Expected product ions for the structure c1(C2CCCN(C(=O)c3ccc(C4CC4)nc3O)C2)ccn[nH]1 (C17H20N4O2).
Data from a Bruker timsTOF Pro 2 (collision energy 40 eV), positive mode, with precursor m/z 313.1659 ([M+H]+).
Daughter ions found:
-----
[79.054,6]
[99.092,5]
[106.066,12]
[116.050,3]
[134.060,5]
[152.119,25]
[162.056,100]
-----
